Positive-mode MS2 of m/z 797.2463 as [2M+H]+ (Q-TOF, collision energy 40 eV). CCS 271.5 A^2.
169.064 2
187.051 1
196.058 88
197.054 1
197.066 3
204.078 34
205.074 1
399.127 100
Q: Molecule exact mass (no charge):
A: 398.1190
Q: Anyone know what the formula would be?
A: C20H16F2N4O3
Q: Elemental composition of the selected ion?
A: C40H33F4N8O6+
Q: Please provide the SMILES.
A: Cc1nnc(-c2cccc(C(=O)NC3CC(=O)N(c4c(F)cccc4F)C3)c2)o1
